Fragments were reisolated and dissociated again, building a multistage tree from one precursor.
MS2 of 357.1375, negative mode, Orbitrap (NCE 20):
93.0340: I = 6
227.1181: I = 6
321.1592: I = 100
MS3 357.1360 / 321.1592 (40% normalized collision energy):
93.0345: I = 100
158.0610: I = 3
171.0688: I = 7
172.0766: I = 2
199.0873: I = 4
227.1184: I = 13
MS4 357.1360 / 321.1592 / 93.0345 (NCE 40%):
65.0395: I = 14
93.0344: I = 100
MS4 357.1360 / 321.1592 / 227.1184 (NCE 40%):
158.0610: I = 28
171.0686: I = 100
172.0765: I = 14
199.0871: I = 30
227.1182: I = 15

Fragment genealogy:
C20H22ClN2O2-, minus ClH gives C20H21N2O2-, minus C14H16N2O gives C6H5O-
C20H22ClN2O2-, minus ClH gives C20H21N2O2-, minus C6H6O gives C14H15N2O-
{"adduct": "[M+Cl]-", "formula": "C20H22N2O2", "smiles": "N(CCCOc1ccccc1)Cc1cc(=O)c2cc(C)ccc2[nH]1"}
